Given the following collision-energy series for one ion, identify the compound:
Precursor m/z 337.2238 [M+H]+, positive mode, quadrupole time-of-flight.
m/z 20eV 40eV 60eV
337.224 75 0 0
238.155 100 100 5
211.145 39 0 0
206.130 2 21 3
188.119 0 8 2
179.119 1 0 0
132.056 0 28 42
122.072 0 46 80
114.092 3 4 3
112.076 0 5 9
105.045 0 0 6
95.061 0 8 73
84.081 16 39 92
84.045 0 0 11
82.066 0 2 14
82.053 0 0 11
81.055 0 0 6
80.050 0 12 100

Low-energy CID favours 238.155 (C12H20N3O2+), whereas high-energy CID favours 80.050 (C5H6N+).
1. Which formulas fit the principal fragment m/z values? 238.155 C12H20N3O2+, 211.145 C11H19N2O2+, 206.130 C11H16N3O+, 132.056 C7H6N3+, 122.072 C6H8N3+, 95.061 C5H7N2+, 84.081 C5H10N+, 84.045 C4H6NO+
2. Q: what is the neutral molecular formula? C17H28N4O3
3. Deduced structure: COC1CC(C(=O)N2CCCC2)N(Cc2noc(C(C)(C)C)n2)C1
